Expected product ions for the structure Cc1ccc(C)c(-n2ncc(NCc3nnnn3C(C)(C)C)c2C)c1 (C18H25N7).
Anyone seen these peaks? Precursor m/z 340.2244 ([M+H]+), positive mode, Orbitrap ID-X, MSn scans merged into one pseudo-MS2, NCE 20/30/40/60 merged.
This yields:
42.034/67, 56.049/109, 105.070/91 <C8H9+>, 117.057/63, 130.065/102,
131.073/104, 132.081/129, 142.053/138, 144.081/65, 146.096/69,
157.076/217, 173.107/49 <C11H13N2+>, 187.123/137 <C12H15N2+>, 198.103/48 <C12H12N3+>, 214.134/1000 <C13H16N3+>,
241.145/63
